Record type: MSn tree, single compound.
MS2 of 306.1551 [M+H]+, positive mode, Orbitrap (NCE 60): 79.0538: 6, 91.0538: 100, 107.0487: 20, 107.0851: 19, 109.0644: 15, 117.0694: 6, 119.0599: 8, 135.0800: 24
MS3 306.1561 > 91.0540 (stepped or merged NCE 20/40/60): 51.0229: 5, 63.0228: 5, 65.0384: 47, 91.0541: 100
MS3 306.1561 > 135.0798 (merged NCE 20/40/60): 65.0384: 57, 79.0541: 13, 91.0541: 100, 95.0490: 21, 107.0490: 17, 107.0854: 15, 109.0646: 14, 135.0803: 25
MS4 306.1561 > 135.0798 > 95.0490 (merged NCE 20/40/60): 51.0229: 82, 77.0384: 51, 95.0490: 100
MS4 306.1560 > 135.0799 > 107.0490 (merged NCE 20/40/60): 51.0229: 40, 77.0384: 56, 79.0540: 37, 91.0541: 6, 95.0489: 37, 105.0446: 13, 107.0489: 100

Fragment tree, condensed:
C14H20N5O3+ -(C7H13N5O3)-> C7H7+
C14H20N5O3+ -(C5H9N5O2)-> C9H11O+ -(C3H4)-> C6H7O+
C14H20N5O3+ -(C5H9N5O2)-> C9H11O+ -(C2H4)-> C7H7O+
Question: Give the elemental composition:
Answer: C14H19N5O3
Question: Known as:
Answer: 4-amino-N-{2-[(2-ethoxybenzyl)amino]ethyl}-1,2,5-oxadiazole-3-carboxamide
Question: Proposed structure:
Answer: CCOc1ccccc1CNCCNC(=O)c1nonc1N
